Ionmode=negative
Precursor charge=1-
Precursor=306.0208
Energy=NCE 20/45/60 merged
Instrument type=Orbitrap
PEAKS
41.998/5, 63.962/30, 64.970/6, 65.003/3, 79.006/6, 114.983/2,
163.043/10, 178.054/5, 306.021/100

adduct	[M-H]-
neutral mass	307.0281
formula	C11H14ClNO5S
diagnostic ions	41.998 = cyanate
rdbe	5
smiles	O=C(NS(=O)(=O)CC1CCCCO1)c1ccc(Cl)o1
